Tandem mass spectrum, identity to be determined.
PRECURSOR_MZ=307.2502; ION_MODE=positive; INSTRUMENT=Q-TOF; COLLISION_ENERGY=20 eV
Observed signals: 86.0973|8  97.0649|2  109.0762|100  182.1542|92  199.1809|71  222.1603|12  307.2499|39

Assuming [M+H]+, subtracting the adduct gives 307.2502 - 1.0073 = 306.2429 Da for the neutral.
Q: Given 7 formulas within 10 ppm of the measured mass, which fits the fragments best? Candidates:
C14H31FN4O2 -0.6 ppm, 25%
C15H35N2O2P -2.3 ppm, 25%
C17H30N4O +3.1 ppm, 97%
C17H30N4O (+3.1 ppm, RDBE 5) gives the best fit to the product ions.
Peak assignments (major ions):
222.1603 C12H20N3O+, loss of piperidine (C5H11N)
199.1809 C11H23N2O+, loss of C6H8N2
182.1542 C11H20NO+, loss of C6H11N3
109.0762 C6H9N2+, loss of C11H22N2O
86.0973 C5H12N+, loss of C12H19N3O
Product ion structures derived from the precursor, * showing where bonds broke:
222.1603 *C1(CNCc2c(C)n[nH]c2C)CCOCC1
199.1809 *NCC1(N2CCCCC2)CCOCC1
182.1542 *CC1(N2CCCCC2)CCOCC1
109.0762 *Cc1c(C)n[nH]c1C
The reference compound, c1(CNCC2(N3CCCCC3)CCOCC2)c(C)n[nH]c1C, has the formula C17H30N4O.
Exact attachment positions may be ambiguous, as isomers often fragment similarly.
